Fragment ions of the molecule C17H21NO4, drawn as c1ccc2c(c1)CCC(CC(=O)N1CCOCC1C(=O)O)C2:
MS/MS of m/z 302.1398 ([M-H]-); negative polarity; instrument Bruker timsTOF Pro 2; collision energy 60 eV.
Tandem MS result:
130.051, 1.00 C5H8NO3-
189.091, 0.79 C12H13O2-
141.070, 0.41 C11H9-
169.066, 0.32 C12H9O-
115.054, 0.20 C9H7-
151.054, 0.07
91.054, 0.06 C7H7-
84.046, 0.05 C4H6NO-
CCS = 177.4
